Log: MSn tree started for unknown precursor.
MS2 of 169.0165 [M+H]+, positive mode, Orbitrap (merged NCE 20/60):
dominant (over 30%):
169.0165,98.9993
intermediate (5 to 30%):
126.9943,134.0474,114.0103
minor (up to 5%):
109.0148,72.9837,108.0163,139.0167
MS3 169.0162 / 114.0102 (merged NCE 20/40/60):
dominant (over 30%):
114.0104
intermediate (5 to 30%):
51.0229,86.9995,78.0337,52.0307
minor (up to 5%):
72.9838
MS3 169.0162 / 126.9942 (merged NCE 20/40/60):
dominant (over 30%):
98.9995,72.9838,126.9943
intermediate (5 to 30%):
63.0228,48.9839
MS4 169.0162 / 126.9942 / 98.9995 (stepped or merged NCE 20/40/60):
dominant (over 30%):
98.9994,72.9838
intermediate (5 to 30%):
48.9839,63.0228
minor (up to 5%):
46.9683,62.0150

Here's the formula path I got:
C7H6ClN2O+, minus C2HNO gives C5H5ClN+
C7H6ClN2O+, minus CH2N2 gives C6H4ClO+, minus CO gives C5H4Cl+
Neutral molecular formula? C7H5ClN2O. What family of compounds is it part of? Benzoxazoles. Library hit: Zoxazolamine. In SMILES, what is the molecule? Nc1nc2cc(Cl)ccc2o1.
